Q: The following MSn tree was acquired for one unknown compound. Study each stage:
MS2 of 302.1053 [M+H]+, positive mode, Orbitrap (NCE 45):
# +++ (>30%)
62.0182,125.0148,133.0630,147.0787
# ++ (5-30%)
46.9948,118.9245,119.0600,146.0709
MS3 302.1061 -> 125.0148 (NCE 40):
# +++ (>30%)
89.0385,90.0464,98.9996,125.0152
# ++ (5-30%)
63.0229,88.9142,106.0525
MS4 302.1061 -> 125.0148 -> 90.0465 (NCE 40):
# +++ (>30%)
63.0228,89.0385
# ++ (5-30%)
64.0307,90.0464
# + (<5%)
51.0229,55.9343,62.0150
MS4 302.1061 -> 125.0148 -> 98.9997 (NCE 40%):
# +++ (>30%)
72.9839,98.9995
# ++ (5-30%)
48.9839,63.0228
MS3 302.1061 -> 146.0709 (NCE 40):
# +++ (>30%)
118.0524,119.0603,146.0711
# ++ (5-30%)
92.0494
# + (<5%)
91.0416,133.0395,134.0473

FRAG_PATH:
C16H17ClN3O+ -(C9H11N3O)-> C7H6Cl+ -(Cl)-> C7H6+
C16H17ClN3O+ -(C9H11N3O)-> C7H6Cl+ -(C2H2)-> C5H4Cl+
C16H17ClN3O+ -(C8H9ClO)-> C8H8N3+
formula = C16H16ClN3O
smiles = OCCNc1nc2ccccc2n1Cc1cccc(Cl)c1
